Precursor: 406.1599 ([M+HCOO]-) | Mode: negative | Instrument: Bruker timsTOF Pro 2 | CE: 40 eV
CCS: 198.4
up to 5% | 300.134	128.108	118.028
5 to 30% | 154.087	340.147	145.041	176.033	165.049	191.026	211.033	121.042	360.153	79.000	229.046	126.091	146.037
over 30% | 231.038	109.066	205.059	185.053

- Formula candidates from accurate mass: C16H22F3N3O3 (+1.0 ppm), C10H23F3N7O2P (+3.9 ppm), C18H23N3O5 (-5.7 ppm), C13H26F3N3O3S (-8.3 ppm); 66 CHNOPSFCl formulas within 10 ppm
- What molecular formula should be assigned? C16H22F3N3O3
- Which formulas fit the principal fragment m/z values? 231.038 C9H6F3N2O2-, 205.059 C8H8F3N2O-, 185.053 C8H7F2N2O-, 154.087 C8H12NO2-, 109.066 C7H9O-
- Assigned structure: O=C(NCc1ccnc(OCC(F)(F)F)c1)NC1CCCCC1CO
- Name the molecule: 3-[2-(hydroxymethyl)cyclohexyl]-1-{[2-(2,2,2-trifluoroethoxy)pyridin-4-yl]methyl}urea
